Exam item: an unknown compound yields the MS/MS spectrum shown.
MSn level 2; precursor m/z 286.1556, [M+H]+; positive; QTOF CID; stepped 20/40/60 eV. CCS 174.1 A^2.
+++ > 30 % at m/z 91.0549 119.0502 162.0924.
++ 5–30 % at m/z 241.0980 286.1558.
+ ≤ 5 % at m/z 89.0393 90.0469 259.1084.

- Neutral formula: C16H19N3O2
- Proposed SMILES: Cc1ncn(Cc2cccc(C(=O)N(C)C)c2)c(=O)c1C
